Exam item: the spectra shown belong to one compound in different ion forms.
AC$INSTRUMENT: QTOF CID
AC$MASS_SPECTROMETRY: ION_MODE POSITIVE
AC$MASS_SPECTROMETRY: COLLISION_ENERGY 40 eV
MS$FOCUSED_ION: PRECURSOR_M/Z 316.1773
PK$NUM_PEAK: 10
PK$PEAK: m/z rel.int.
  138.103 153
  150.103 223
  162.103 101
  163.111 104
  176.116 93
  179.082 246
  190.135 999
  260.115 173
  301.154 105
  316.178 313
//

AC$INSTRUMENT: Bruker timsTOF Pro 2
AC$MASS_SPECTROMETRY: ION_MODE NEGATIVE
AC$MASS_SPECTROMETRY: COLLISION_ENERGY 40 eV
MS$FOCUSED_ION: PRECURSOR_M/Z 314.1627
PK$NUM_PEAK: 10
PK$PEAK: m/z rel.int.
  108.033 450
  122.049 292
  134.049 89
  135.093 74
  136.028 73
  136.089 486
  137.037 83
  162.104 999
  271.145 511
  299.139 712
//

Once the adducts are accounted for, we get 315.1700 from 316.1773 as [M+H]+, 315.1700 from 314.1627 as [M-H]-.
{"formula": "C16H21N5O2", "fragments": "from the [M-H]- precursor, 299.139 C15H17N5O2-; 162.104 C9H12N3-; 137.037 C6H5N2O2-; 136.089 C7H10N3-; 135.093 C8H11N2-", "smiles": "c1nc(C2CCCN2c2ccnc(C(C)C)n2)[nH]c(=O)c1OC"}
